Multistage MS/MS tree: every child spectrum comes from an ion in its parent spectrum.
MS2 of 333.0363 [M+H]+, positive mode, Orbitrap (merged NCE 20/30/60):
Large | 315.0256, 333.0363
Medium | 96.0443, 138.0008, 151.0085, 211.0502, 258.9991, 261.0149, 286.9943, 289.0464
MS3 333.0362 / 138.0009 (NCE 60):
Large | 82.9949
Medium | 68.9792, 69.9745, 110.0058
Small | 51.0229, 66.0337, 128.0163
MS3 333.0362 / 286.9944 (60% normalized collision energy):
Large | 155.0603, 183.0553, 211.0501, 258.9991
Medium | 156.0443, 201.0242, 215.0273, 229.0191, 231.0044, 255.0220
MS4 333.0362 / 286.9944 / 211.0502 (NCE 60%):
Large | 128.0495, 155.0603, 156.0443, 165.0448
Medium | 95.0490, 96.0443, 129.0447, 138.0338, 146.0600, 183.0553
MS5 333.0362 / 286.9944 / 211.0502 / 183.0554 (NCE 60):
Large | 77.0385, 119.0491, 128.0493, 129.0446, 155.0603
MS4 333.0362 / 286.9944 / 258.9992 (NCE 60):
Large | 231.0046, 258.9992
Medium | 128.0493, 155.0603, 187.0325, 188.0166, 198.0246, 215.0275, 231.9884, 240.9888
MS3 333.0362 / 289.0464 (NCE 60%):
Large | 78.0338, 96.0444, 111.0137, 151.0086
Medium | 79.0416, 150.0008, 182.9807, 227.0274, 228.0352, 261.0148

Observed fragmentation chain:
C15H13N2O3S2+, minus C9H9NO2S gives C6H4NOS+
C15H13N2O3S2+, minus C2H6O gives C13H7N2O2S2+, minus CO gives C12H7N2OS2+
C15H13N2O3S2+, minus CO2 gives C14H13N2OS2+
{"formula": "C15H12N2O3S2", "smiles": "CCOc1ccc2nc(Sc3ncccc3C(=O)O)sc2c1"}
